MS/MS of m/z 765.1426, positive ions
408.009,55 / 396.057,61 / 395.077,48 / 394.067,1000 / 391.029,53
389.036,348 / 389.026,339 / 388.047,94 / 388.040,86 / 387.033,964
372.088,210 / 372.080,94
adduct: [2M+Na]+
formula: C18H17N3O2S2
instrument: Bruker timsTOF Pro 2
collision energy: 20 eV
ccs: 260.0
